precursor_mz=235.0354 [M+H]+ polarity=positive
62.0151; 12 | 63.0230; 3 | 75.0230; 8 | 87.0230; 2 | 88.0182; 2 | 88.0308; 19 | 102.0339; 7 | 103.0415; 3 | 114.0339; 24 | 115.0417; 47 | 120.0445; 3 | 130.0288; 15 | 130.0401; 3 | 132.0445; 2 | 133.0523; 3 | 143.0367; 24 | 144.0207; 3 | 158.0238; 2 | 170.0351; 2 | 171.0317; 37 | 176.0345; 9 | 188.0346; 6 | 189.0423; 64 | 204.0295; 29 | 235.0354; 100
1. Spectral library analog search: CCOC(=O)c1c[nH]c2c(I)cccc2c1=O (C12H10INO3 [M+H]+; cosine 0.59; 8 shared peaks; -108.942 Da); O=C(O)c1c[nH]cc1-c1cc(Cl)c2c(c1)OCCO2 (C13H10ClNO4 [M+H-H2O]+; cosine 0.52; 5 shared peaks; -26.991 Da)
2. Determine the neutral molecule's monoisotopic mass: 234.0277
3. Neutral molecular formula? C10H6N2O5
4. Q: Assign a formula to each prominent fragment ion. 189.0423 C10H7NO3+; 171.0317 C10H5NO2+; 143.0367 C9H5NO+; 115.0417 C8H5N+; 114.0339 C8H4N+
5. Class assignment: Quinoline carboxylic acids
6. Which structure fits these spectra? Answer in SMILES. O=C(O)c1c[nH]c2c([N+](=O)[O-])cccc2c1=O
7. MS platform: Orbitrap ID-X, MSn scans merged into one pseudo-MS2
8. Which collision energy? merged NCE 20/40/60
